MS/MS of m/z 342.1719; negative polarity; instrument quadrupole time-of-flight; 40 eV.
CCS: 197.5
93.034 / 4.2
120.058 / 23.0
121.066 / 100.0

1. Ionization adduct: [M-H]-
2. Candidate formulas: C20H25NO4 (+2.4 ppm), C14H27F2NO6 (-4.3 ppm), C12H30ClN5O2S (-4.9 ppm), C17H29NO4S (-7.4 ppm); 37 CHNOPSFCl formulas within 10 ppm
3. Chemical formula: C20H25NO4
4. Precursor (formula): C20H24NO4-
5. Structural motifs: carboxylic acid; tertiary amine; benzene ring; piperidine; furan
6. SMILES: c1(C(=O)O)oc(CN2CCC(Oc3cc(C)ccc3C)CC2)cc1C
